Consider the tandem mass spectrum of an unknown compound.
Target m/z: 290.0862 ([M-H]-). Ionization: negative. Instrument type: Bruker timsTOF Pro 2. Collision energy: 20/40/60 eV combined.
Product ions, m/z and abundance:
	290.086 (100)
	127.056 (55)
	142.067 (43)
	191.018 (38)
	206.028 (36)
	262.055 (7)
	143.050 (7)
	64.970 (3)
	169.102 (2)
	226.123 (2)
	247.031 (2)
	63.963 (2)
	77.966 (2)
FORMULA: C15H17NO3S
SMILES: O=S(=O)(NCC1(O)CCC1)c1cccc2ccccc12
NAME: N-[(1-hydroxycyclobutyl)methyl]naphthalene-1-sulfonamide
